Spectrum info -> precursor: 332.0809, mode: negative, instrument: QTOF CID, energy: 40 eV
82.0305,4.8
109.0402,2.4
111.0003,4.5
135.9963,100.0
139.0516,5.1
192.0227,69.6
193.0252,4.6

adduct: [M-H]-
formula: C16H16ClN3O3
precursor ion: C16H15ClN3O3-
fragments: 192.0227 C10H7ClNO-, 139.0516 C6H7N2O2-, 111.0003 C6H4Cl-, 82.0305 C4H4NO-
smiles: Cc1nc(CNC(=O)C2CCC(=O)N2)oc1-c1ccc(Cl)cc1
